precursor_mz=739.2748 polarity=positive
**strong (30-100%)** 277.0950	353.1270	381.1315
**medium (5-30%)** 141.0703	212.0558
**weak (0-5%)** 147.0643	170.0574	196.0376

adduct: [2M+Na]+
formula: C21H18N4O2
precursor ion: C42H36N8NaO4+
smiles: O=C(CCn1nnc2ccccc2c1=O)NCc1ccc2ccccc2c1
instrument: Bruker timsTOF Pro 2
collision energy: 60 eV
ccs: 252.0
